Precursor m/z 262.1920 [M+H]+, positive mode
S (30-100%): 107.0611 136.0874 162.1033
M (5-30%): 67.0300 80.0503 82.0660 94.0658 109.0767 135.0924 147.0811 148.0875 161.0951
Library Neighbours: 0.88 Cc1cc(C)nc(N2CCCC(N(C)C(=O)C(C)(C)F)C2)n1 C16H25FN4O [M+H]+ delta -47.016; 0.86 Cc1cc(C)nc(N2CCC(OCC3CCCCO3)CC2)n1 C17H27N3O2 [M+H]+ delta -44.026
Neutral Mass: 261.1841
Formula: C15H23N3O
Smiles: Cc1cc(C)nc(N2CCCC(OCC3CC3)C2)n1
Instrument: Bruker timsTOF Pro 2
Collision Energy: 60 eV
Ccs: 160.2
